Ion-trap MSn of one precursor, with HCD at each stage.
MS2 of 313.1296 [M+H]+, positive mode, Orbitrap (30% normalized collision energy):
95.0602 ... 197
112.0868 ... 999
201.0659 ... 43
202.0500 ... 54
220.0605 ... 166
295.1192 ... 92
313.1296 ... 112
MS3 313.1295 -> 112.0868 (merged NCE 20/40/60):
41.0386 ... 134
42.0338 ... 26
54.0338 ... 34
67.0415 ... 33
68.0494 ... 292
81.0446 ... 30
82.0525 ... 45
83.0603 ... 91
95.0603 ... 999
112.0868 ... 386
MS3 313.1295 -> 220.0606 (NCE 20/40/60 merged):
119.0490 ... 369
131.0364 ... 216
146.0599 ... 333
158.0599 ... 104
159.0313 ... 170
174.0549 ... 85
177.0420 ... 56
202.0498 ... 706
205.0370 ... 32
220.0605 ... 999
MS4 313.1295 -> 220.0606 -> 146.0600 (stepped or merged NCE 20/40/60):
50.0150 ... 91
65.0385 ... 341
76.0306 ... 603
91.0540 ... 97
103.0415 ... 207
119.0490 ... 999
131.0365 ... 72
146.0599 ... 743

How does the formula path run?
C16H17N4O3+ -(C11H7NO3)-> C5H10N3+
Neutral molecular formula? C16H16N4O3. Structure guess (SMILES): O=c1c(C(=O)NCCc2cnc[nH]2)c[nH]c2cc(OC)ccc12.
